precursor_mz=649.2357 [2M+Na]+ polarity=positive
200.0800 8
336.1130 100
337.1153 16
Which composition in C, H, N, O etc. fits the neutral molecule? C17H16FN3O2. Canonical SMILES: C(CC#N)COc1cccnc1NC(=O)Cc1ccccc1F. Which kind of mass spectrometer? Bruker timsTOF Pro 2. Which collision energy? stepped 20/40/60 eV. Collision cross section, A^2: 251.2.
